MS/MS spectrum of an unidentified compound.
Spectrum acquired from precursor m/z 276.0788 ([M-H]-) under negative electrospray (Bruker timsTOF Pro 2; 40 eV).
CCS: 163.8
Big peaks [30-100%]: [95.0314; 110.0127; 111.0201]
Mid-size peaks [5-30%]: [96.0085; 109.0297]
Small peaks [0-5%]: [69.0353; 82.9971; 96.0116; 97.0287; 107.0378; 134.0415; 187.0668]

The [M-H]- assignment implies a neutral mass of 276.0788 + 1.0073 = 277.0861 Da.
Elemental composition C13H12FN3O3 (-0.7 ppm, RDBE 9), picked from 30 formulas within 10 ppm.
Interpretation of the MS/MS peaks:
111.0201 C4H3N2O2-, loss of C9H8FNO
110.0127 C4H2N2O2-, loss of C9H9FNO
96.0085 C4H2NO2-, loss of C9H9FN2O
95.0314 C6H4F-, loss of C7H7N3O3
Annotation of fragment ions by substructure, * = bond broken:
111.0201 *n1[nH]c(=O)ccc1=O
110.0127 *n1[nH]c(=O)ccc1=O
95.0314 *c1cccc(F)c1
Assigned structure O=C(Cn1[nH]c(=O)ccc1=O)NCc1cccc(F)c1; molecular formula C13H12FN3O3.
